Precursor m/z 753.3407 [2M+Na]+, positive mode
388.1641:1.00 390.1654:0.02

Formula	C21H23N3O3
Fragments	388.1641 C21H23N3NaO3+
Instrument	Bruker timsTOF Pro 2
Collision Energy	20 eV
Ccs	261.4
